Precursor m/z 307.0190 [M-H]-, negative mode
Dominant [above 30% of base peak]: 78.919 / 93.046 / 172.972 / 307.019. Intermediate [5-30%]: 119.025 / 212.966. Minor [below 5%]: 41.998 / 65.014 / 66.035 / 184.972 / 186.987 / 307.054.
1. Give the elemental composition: C12H13BrN4O
2. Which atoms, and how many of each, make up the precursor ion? C12H12BrN4O-
3. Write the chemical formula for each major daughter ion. 212.966 C7H6BrN2O-, 186.987 C6H8BrN2-, 172.972 C5H6BrN2-, 119.025 C6H3N2O-, 93.046 C5H5N2-, 78.919 Br-
4. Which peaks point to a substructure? 78.919 = bromide
5. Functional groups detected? amide; pyridine; pyrazole; aryl bromide
6. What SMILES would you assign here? Cc1nn(CC(=O)Nc2cccnc2)c(C)c1Br
7. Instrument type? Orbitrap ID-X, MSn scans merged into one pseudo-MS2
8. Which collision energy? NCE 20/40/45/60 merged
